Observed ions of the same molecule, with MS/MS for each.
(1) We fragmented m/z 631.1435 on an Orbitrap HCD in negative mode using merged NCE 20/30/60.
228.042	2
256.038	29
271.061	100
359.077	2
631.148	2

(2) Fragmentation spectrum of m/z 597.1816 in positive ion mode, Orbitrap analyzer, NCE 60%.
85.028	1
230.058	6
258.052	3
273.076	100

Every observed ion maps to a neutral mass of 596.1741 from 631.1435 as [M+Cl]-, 596.1743 from 597.1816 as [M+H]+.
Q: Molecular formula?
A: C27H32O15
Q: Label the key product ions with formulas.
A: from the [M+Cl]- precursor, 271.061 C15H11O5-, 256.038 C14H8O5-
Q: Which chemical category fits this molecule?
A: Naphthopyrans
Q: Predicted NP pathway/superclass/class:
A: Polyketides > Xanthones
Q: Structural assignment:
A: COc1cc(OC2OC(COC3OC(CO)C(O)C(O)C3O)C(O)C(O)C2O)c2c(c1)cc(O)c1c(=O)cc(C)oc12
Q: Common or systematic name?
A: Isorubrofusarin-6-O-|A-gentiobioside
